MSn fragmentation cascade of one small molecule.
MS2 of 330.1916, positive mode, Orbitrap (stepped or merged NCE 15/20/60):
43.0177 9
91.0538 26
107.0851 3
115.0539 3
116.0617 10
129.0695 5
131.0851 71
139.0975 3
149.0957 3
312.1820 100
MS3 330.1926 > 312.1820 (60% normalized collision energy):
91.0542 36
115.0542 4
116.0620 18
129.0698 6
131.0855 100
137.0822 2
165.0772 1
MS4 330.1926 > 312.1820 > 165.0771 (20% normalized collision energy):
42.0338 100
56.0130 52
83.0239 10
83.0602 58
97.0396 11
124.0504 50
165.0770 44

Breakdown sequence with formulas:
C17H24N5O2+ -(H2O)-> C17H22N5O+ -(C10H13N)-> C7H9N4O+
Adduct	[M+H]+
Formula	C17H23N5O2
Smiles	Cc1nc2n(n1)CCN(C(=O)NCc1ccc(C(C)(C)O)cc1)C2
